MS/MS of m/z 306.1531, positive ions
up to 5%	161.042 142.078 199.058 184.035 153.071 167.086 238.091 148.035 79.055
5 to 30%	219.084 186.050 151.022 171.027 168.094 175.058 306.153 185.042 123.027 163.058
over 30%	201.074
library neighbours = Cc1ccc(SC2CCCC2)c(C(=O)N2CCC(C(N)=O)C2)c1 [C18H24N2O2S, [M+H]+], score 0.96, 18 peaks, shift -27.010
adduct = [M+H]+
neutral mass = 305.1449
candidate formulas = C14H24FNO3S (-0.9 ppm), C17H23NO2S (+2.9 ppm), C7H21F2N7O2S (+4.2 ppm), C14H27NO2S2 (-8.2 ppm); 23 CHNOPSFCl formulas within 10 ppm
formula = C17H23NO2S
precursor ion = C17H24NO2S+
fragments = 219.084 C13H15OS+; 201.074 C13H13S+; 186.050 C12H10S+
smiles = c1c(C)ccc(SC2CCCC2)c1C(=O)N1CCC(O)C1
instrument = Bruker timsTOF Pro 2
collision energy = 20/40/60 eV combined
ccs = 173.9
